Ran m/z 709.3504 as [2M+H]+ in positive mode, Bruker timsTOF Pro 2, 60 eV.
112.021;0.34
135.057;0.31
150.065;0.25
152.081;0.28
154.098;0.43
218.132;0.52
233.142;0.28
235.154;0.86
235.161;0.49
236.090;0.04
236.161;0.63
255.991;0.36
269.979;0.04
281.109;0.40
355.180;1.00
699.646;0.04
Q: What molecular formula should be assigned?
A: C16H26N4O3S
Q: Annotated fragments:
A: 355.180 C16H27N4O3S+; 152.081 C7H10N3O+; 150.065 C7H8N3O+; 135.057 C4H11N2OS+
Q: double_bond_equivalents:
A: 6
Q: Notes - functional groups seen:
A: amide, sulfonamide, piperidine, pyrimidine
Q: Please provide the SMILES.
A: CCc1ncncc1C(=O)NC1CCN(S(=O)(=O)C(C)(C)C)CC1
Q: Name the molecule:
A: 4-ethyl-N-[1-(2-methylpropane-2-sulfonyl)piperidin-4-yl]pyrimidine-5-carboxamide
